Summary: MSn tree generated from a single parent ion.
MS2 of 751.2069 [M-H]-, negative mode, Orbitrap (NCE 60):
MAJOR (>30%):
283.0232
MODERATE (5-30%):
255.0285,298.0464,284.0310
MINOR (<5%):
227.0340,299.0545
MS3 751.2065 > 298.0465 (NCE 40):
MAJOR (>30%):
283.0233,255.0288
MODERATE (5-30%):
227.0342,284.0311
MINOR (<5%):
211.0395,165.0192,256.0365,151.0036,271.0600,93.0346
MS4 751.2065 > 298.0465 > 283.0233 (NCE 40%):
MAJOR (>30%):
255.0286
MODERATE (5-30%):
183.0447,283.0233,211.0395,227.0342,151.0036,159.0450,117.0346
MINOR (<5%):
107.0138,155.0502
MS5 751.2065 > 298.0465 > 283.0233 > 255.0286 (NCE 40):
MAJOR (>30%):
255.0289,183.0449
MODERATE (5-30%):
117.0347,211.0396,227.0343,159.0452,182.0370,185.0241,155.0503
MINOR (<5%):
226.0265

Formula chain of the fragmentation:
C34H39O19- -(C18H29O13)-> C16H10O6- -(CH3)-> C15H7O6- -(CO)-> C14H7O5-
formula: C34H40O19
smiles: COc1cc(O)c2c(=O)c(OC3OC(COC(=O)CC(C)(O)CC(=O)O)C(OC4OC(C)C(O)C(O)C4O)C(O)C3O)c(-c3ccc(O)cc3)oc2c1
